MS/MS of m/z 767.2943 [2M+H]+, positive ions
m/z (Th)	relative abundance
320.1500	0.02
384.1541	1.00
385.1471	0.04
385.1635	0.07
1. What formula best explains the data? C21H19F2N3O2
2. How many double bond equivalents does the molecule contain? 13
3. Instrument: Bruker timsTOF Pro 2
4. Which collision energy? 40 eV
5. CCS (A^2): 278.1
